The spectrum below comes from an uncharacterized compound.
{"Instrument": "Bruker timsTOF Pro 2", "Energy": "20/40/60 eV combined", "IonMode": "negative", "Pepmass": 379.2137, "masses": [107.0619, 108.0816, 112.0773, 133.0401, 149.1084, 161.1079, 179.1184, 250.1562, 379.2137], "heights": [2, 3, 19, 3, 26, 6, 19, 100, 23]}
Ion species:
[M-H]-
Neutral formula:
C22H28N4O2
Proposed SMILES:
CCN(Cc1ccc2[nH]ccc2c1)C(=O)C1CCOC1c1cnn(C(C)C)c1
